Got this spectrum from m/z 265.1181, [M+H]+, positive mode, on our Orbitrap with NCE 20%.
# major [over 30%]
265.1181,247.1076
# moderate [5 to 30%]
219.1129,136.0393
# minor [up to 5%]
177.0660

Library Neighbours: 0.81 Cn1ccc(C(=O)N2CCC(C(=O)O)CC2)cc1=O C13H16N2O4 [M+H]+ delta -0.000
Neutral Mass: 264.1110
Formula: C13H16N2O4
Precursor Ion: C13H17N2O4+
Fragments: 247.1076 C13H15N2O3+; 219.1129 C12H15N2O2+; 136.0393 C7H6NO2+
Neutral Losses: H2O (water) to 247.1076; CH2O2 (formic acid (or H2O + CO)) to 219.1129
Groups: carboxylic acid; amide; pyridine; piperidine
Smiles: Cn1ccc(C(=O)N2CCCC(C(=O)O)C2)cc1=O
